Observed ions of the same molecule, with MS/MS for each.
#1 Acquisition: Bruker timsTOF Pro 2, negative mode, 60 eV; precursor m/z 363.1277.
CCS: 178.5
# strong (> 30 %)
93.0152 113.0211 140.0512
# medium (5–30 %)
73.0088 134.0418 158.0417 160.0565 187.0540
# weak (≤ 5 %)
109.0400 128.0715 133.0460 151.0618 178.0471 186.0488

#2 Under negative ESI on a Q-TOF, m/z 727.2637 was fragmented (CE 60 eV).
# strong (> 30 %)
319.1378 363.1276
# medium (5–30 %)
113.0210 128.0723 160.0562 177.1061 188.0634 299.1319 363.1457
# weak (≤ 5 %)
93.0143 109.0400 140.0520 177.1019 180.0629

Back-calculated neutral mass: 364.1350 from 363.1277 as [M-H]-; 364.1355 from 727.2637 as [2M-H]-.
1. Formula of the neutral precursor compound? C17H18F2N4O3
2. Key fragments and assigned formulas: from the [M-H]- precursor, 128.0715 C6H10NO2-; 113.0211 C6H3F2-; 73.0088 C6H-
3. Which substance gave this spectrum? 1-{1-[(2,4-difluorophenyl)methyl]-5-methyl-1H-1,2,3-triazole-4-carbonyl}piperidine-3-carboxylic acid
4. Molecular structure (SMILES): Cc1c(C(=O)N2CCCC(C(=O)O)C2)nnn1Cc1ccc(F)cc1F
